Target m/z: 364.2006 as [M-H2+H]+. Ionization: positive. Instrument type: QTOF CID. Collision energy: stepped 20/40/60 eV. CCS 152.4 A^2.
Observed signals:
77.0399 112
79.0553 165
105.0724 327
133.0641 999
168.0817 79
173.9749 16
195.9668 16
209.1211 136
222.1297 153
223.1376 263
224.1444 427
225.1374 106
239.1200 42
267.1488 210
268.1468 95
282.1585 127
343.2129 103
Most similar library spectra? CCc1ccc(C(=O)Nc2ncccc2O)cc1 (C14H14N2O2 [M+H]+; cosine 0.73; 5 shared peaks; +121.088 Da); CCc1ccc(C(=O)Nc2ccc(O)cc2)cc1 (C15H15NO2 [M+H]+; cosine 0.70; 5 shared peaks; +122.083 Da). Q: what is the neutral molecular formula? C22H27N3O2. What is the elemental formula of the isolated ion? C22H26N3O2+. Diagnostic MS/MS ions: 77.0399 = phenyl. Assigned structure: CC(NC(=O)NC1c2ccccc2CC1O)c1cccc(N2CCCC2)c1.
